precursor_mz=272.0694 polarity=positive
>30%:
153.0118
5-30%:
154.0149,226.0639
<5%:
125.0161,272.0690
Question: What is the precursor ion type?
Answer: [M+H]+
Question: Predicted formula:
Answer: C12H14ClNO4
Question: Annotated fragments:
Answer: 226.0639 C11H13ClNO2+; 153.0118 C8H6ClO+; 125.0161 C7H6Cl+
Question: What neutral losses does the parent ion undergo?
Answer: CH2O2 (formic acid (or H2O + CO)) to 226.0639
Question: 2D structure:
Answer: Cc1cc(Cl)cc(C(=O)NCC(C)(O)C(=O)O)c1
Question: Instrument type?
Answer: Bruker timsTOF Pro 2
Question: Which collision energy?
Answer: 20 eV
Question: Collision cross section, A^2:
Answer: 162.1
